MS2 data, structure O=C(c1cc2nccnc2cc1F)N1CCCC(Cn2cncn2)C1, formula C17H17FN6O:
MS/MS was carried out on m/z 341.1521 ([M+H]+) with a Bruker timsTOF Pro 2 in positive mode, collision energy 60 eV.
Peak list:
**Abundant (>30%)** 120.0248 / 147.0358 [C8H4FN2+] / 175.0306 [C9H4FN2O+]
**Less abundant (5-30%)** 100.0187
**Low abundance (<5%)** 127.0294 [C8H3N2+] / 155.0357
CCS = 180.8
